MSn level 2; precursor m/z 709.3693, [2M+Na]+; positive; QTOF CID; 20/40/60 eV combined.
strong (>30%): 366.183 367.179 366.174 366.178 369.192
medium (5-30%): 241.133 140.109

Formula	C19H25N3O3
Fragments	366.178 C19H25N3NaO3+
Smiles	Cc1ccccc1CC(C)(C)NC(=O)CNC(=O)NCc1ccco1
